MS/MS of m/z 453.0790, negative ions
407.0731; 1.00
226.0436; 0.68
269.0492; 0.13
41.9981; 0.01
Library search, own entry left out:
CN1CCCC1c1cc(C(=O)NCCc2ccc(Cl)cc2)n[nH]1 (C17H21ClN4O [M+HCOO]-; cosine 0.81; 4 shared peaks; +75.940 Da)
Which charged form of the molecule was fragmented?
[M+HCOO]-
Provide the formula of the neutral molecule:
C21H17ClN4OS
For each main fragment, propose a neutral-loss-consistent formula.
407.0731 C21H16ClN4OS-
Detected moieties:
amide, benzene ring, pyridine, thiophene, aryl chloride
Canonical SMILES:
Nc1c(C(=O)NCCc2ccc(Cl)cc2)sc2nc(-c3ccncc3)ccc12
Exam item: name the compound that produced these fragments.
3-amino-N-[2-(4-chlorophenyl)ethyl]-6-pyridin-4-ylthieno[2,3-b]pyridine-2-carboxamide
Instrument:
Orbitrap ID-X
Collision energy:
NCE 20%
